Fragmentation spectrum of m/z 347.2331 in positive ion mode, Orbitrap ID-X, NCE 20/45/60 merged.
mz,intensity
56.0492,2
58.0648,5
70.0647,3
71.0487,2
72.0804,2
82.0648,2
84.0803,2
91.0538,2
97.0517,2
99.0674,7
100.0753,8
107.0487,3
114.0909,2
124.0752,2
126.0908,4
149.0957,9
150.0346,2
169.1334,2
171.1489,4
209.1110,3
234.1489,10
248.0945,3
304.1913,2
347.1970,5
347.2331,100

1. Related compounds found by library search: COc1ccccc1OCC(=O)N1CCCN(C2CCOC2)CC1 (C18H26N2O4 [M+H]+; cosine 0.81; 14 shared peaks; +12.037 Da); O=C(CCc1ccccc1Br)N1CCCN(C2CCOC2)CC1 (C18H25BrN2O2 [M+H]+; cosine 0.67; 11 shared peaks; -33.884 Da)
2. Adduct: [M+H]+
3. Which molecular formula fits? C20H30N2O3
4. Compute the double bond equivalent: 7
5. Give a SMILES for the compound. CC(C)c1ccc(OCC(=O)N2CCCN(C3CCOC3)CC2)cc1
